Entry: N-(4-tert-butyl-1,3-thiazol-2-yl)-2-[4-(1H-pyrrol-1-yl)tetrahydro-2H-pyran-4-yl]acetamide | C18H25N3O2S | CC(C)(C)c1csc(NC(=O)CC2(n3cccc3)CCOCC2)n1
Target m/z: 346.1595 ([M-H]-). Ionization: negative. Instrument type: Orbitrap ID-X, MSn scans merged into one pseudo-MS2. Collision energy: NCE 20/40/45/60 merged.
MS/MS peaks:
# LARGE, > 30 %
66.0342 [C4H4N-], 97.9943 [C3H2N2S-], 155.0644 [C7H11N2S-], 346.1591 [C18H24N3O2S-]
# MEDIUM, 5–30 %
65.0144, 249.1061 [C13H17N2OS-], 279.1166 [C14H19N2O2S-]
# SMALL, ≤ 5 %
71.9911, 93.0343, 123.0446 [C7H7O2-]
